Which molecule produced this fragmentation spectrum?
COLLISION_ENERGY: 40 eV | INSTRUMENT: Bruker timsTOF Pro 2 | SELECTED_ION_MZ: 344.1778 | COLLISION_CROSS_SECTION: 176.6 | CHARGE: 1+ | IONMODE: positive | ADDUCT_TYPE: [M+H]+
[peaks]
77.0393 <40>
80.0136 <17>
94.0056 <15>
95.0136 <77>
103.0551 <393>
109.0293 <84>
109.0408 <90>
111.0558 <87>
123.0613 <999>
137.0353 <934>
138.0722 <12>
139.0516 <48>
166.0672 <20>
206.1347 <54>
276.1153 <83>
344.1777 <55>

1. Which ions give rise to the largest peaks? 276.1153 C14H15FN3O2+, 206.1347 C13H17FN+, 137.0353 C6H5N2O2+, 123.0613 C8H8F+, 111.0558 C5H7N2O+
2. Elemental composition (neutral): C19H22FN3O2
3. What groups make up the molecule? amide, benzene ring, aryl fluoride
4. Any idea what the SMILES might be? Cn1nc(C(=O)N(CCc2ccc(F)cc2)C2CCCC2)ccc1=O
